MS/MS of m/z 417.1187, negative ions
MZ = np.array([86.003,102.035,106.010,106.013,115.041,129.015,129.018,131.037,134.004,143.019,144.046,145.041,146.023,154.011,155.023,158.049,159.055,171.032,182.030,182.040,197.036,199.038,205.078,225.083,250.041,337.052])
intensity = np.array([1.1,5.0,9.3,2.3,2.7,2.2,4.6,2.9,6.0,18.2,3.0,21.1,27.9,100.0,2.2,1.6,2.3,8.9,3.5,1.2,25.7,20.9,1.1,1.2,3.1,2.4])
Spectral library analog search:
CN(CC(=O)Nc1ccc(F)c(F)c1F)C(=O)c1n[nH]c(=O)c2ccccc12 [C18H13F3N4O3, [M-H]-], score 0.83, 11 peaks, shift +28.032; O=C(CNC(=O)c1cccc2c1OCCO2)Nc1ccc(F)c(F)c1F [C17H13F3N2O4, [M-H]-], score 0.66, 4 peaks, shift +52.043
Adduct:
[M-H]-
Formula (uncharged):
C20H17F3N4O3
Q: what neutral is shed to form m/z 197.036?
C9H11F3N2O
Structural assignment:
CCCN(CC(=O)Nc1ccc(F)c(F)c1F)C(=O)c1n[nH]c(=O)c2ccccc12
Which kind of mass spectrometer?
Bruker timsTOF Pro 2
Energy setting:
60 eV
Collision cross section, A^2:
191.7
